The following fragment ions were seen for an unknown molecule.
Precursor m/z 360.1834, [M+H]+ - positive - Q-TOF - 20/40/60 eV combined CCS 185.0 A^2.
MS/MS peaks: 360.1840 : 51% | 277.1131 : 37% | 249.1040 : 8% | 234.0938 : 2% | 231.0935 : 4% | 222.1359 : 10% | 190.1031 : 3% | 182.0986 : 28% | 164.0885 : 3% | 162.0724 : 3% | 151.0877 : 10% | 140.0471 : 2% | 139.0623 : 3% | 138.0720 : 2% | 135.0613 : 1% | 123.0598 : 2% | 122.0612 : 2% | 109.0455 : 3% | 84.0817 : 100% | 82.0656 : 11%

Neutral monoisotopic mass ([M+H]+): 360.1834 - 1.0073 = 359.1761 Da
formula_candidates=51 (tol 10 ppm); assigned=C18H22FN5O2; error=+1.0 ppm; rdbe=10
Fragment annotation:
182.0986 C10H13FNO+, loss of C8H10N4O
164.0885 C10H11FN+, loss of C8H12N4O2
84.0817 C5H10N+, loss of C13H13FN4O2; tetrahydropyridinium (piperidine type)
82.0656 C5H8N+, loss of C13H15FN4O2
Possible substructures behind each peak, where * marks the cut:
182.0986 *N1CCOC(c2ccccc2F)C1
84.0817 *C1CCNCC1
82.0656 *C1CCNCC1
Thus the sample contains 2-(2-fluorophenyl)-4-[1-(piperidin-4-yl)-1H-1,2,3-triazole-4-carbonyl]morpholine (C18H22FN5O2), drawn as O=C(c1cn(C2CCNCC2)nn1)N1CCOC(c2ccccc2F)C1.
